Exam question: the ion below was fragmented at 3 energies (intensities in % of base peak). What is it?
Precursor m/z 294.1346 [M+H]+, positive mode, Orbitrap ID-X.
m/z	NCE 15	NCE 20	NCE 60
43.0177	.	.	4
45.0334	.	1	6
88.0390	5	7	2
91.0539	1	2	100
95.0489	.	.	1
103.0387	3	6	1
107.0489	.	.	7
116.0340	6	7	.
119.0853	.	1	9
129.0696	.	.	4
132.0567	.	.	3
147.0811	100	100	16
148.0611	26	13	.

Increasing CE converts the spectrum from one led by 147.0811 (C10H11O+) to one led by 91.0539 (C7H7+).
fragments	148.0611 C5H10NO4+; 147.0811 C10H11O+; 91.0539 C7H7+
formula	C15H19NO5
smiles	COC(=O)COCC(=O)NC1CC(C)Oc2ccccc21
